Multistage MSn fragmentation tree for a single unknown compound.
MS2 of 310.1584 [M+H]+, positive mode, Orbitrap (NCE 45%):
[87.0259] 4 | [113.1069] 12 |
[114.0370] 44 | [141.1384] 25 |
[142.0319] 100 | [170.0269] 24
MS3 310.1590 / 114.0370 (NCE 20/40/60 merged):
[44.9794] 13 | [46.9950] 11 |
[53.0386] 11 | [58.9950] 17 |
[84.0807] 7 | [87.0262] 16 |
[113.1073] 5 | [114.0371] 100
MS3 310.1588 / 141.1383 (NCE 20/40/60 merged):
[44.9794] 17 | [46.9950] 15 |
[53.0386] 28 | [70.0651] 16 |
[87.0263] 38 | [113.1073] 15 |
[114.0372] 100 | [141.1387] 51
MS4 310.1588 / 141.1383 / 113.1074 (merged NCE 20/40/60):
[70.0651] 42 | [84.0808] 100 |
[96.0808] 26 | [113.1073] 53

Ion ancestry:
C15H24N3O2S+, minus C10H16N2O2 gives C5H8NS+
C15H24N3O2S+, minus C7H7NO2S gives C8H17N2+, minus C2H4 gives C6H13N2+
Formula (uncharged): C15H23N3O2S
SMILES: Cc1sc(=O)n(CC(=O)N2CCC(N3CCCC3)C2)c1C
